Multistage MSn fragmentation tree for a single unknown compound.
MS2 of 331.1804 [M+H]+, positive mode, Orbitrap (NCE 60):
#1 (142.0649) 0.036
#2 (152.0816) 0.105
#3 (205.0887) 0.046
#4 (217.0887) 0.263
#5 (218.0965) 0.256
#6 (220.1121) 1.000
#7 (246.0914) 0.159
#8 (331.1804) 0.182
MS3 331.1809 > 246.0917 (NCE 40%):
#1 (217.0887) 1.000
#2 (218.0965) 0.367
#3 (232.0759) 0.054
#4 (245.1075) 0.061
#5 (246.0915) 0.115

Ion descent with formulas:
C22H23N2O+ -(C5H11N)-> C17H12NO+
Q: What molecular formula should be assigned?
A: C22H22N2O
Q: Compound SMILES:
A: Cc1c(-c2ccccc2)nc2ccccc2c1C(=O)N1CCCCC1
